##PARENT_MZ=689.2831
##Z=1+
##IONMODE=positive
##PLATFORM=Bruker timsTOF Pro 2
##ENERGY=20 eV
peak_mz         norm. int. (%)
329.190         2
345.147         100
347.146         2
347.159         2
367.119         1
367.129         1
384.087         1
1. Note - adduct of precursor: [2M+H]+
2. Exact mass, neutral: 344.1386
3. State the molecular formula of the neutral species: C19H16N6O
